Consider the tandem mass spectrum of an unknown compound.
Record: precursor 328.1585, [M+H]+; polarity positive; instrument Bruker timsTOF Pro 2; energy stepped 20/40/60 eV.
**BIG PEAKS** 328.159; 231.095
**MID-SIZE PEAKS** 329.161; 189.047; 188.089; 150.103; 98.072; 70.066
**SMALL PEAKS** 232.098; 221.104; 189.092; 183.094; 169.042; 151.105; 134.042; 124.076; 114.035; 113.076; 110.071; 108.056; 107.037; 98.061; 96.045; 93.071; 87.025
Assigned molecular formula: C14H19F2N5O2. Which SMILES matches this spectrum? Cn1ccc(N2CCCC(NC(=O)NC3CC(F)(F)C3)C2=O)n1.
